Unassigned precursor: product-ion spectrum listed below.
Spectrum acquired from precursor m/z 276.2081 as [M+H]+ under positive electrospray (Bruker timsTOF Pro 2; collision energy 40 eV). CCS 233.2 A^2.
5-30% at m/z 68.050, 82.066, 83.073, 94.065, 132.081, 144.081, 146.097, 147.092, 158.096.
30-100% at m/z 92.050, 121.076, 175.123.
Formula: C16H25N3O
Groups: secondary amine; tertiary amine; pyridine; piperidine
Smiles: c1ccc(CN2CCC(NCC3CCCO3)CC2)nc1
Name: N-{[(2R)-oxolan-2-yl]methyl}-1-[(pyridin-2-yl)methyl]piperidin-4-amine
